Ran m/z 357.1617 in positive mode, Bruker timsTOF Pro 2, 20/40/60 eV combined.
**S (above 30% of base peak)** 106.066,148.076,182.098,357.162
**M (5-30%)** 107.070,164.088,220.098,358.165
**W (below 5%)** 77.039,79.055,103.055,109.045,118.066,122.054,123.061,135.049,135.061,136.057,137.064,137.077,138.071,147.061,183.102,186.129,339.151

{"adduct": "[M+H]+", "formula": "C20H21FN2O3", "smiles": "O1CCN(C(=O)Cc2ccc(NC(C)=O)cc2)CC1c1ccc(F)cc1"}
